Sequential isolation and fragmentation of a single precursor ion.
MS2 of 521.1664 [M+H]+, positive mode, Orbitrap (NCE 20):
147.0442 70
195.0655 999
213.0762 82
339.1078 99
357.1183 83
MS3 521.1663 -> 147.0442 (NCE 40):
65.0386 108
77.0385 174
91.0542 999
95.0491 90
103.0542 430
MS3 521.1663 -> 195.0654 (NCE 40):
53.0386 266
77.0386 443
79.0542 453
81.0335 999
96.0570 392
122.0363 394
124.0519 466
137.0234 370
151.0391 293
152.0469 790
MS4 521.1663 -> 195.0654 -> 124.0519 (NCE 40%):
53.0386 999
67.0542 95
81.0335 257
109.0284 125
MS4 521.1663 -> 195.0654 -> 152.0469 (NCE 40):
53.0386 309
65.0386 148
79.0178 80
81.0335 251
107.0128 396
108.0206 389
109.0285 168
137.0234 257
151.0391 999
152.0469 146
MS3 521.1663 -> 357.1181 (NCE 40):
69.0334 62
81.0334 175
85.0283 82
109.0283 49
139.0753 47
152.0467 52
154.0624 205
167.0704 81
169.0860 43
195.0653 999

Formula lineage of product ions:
C25H29O12+ -(C16H22O10)-> C9H7O2+
C25H29O12+ -(C15H18O8)-> C10H11O4+ -(C3H3O2)-> C7H8O2+
C25H29O12+ -(C15H18O8)-> C10H11O4+ -(C2H3O)-> C8H8O3+
C25H29O12+ -(C9H8O3)-> C16H21O9+
Write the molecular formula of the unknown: C25H28O12
What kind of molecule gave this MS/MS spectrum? Phenylpropanoids and polyketides > Tannins > Hydrolyzable tannins
Canonical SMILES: COc1cc(C(=O)OCC2OC(Oc3ccccc3C=CC(=O)O)C(O)C(O)C2O)cc(OC)c1OC
